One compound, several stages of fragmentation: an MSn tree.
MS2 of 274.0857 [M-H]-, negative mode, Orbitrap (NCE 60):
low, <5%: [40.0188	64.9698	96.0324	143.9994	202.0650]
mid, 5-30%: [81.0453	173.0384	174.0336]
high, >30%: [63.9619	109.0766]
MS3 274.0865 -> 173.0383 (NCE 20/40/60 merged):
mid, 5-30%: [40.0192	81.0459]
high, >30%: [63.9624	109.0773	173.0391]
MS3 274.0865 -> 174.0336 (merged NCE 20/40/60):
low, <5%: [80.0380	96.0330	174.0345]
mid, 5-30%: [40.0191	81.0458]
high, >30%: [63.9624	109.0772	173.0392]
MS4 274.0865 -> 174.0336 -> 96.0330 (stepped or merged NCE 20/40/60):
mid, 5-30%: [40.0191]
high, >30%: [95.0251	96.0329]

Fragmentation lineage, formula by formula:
C10H16N3O4S- -(C4H7NO2)-> C6H9N2O2S-
C10H16N3O4S- -(C5H8O2)-> C5H8N3O2S-
Formula: C10H17N3O4S
Smiles: S(=O)(=O)(c1cn(CC)c(C)n1)N(C)C(C)C(=O)O
